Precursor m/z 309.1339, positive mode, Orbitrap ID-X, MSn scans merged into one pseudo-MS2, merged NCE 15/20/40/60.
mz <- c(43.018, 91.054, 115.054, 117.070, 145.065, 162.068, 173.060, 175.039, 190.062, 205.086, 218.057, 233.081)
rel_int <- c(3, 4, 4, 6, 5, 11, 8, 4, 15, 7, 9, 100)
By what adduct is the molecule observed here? [M+H]+. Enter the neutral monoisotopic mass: 308.1260. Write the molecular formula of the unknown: C16H20O6. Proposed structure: COCCOCCc1c(C)c2cc(OC)c(O)cc2oc1=O.
